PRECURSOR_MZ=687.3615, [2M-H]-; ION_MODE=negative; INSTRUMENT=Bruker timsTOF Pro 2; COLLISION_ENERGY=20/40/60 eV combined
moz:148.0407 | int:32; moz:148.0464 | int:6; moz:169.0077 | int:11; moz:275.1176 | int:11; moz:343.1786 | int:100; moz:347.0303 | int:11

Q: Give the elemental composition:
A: C18H24N4O3
Q: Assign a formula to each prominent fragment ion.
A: 343.1786 C18H23N4O3-, 148.0407 C8H6NO2-
Q: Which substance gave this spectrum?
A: rac-1-[(3R,4R)-3-(hydroxymethyl)-3,4-dihydro-2H-1-benzopyran-4-yl]-3-(1-methyl-3-propyl-1H-pyrazol-5-yl)urea
Q: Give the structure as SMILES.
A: CCCc1cc(NC(=O)NC2c3ccccc3OCC2CO)n(C)n1
